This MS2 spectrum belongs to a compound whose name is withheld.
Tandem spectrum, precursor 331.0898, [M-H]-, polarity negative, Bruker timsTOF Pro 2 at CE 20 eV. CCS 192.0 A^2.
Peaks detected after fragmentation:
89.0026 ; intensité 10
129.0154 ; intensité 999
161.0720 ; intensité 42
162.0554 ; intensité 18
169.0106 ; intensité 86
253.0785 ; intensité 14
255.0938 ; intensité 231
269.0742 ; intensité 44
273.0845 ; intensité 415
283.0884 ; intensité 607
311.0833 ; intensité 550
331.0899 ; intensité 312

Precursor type [M-H]-; M(neutral) = 331.0898 + 1.0073 = 332.0971 Da.
Elemental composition C17H14F2N2O3 (-0.5 ppm, RDBE 11), picked from 80 formulas within 10 ppm.
Sub-formulas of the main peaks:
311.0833 C17H12FN2O3-, loss of hydrogen fluoride (FH)
283.0884 C16H12FN2O2-, loss of CHFO
273.0845 C15H11F2N2O-, loss of C2H2O2
255.0938 C15H12FN2O-, loss of C2HFO2
169.0106 C8H3F2O2-, loss of C9H10N2O
161.0720 C9H9N2O-, loss of C8H4F2O2
129.0154 C6H3F2O-, loss of C11H10N2O2
Portions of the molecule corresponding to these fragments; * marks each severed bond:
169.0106 *C(=O)COc1cc(F)ccc1F
161.0720 *Nc1ccc2c(c1)CCC(=O)N2
129.0154 *Oc1cc(F)ccc1F
The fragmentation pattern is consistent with O=C(COc1cc(F)ccc1F)Nc1ccc2c(c1)CCC(=O)N2, formula C17H14F2N2O3.
